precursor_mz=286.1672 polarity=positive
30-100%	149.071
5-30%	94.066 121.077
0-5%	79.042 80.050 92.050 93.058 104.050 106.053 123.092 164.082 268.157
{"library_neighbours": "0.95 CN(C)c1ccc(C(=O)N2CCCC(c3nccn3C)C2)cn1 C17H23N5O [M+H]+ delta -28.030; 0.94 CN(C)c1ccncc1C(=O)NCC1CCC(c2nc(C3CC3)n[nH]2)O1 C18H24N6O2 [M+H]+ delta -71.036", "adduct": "[M+H]+", "neutral_mass": "285.1590", "candidate_formulas": "C15H19N5O (+3.4 ppm), C9H21F2N5O3 (-4.6 ppm), C15H27NS2 (+5.0 ppm), C10H19F4N5 (+7.9 ppm); 14 CHNOPSFCl formulas within 10 ppm", "formula": "C15H19N5O", "precursor_ion": "C15H20N5O+", "fragments": "149.071 C8H9N2O+; 121.077 C7H9N2+", "rdbe": "9", "groups": "amide; pyridine", "name": "6-(dimethylamino)-N-[4-(dimethylamino)pyridin-2-yl]pyridine-3-carboxamide", "smiles": "c1c(N(C)C)ccnc1NC(=O)c1ccc(N(C)C)nc1", "instrument": "Bruker timsTOF Pro 2", "collision_energy": "40 eV", "ccs": "171.0"}
